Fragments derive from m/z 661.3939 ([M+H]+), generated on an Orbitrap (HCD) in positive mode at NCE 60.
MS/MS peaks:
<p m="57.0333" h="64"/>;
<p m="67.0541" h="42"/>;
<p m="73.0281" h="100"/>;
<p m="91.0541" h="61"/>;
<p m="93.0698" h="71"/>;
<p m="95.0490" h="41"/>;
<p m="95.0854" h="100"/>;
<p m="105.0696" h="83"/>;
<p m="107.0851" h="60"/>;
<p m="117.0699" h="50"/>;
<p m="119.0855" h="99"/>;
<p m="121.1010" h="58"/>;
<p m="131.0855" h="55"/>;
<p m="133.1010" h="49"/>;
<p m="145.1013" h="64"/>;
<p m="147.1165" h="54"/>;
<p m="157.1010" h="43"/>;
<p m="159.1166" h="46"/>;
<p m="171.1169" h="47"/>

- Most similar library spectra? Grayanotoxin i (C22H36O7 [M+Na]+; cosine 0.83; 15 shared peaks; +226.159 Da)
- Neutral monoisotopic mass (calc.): 660.3873
- So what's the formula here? C37H56O10
- Composition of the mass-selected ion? C37H57O10+
- Main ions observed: 145.1013 C11H13+; 119.0855 C9H11+; 105.0696 C8H9+; 95.0854 C7H11+; 93.0698 C7H9+; 91.0541 C7H7+; 73.0281 C3H5O2+; 57.0333 C3H5O+
- Assigned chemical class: Steroids and steroid derivatives / Cycloartanols and derivatives
- Biosynthetic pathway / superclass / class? Terpenoids; Triterpenoids; Cycloartane triterpenoids
- Structure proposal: CC(=O)OC1CC23CC24CCC(OC2OCC(O)C(O)C2O)C(C)(C)C4CCC3C2(C)CC3OC4(CC(C)C3C12C)OCC1(C)OC14
